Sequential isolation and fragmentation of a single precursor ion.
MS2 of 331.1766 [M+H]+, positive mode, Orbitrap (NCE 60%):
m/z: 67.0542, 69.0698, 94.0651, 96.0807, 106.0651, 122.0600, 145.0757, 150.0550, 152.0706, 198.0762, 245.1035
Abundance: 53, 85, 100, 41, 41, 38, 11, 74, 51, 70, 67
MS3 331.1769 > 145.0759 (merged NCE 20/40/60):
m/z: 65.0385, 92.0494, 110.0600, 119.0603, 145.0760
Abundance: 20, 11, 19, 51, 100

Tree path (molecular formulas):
C17H23N4O3+ -(C8H14N2O3)-> C9H9N2+
Question: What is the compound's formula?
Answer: C17H22N4O3
Question: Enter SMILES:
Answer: CC(C1CC1)n1nccc1NC(=O)c1coc(C2CCOCC2)n1
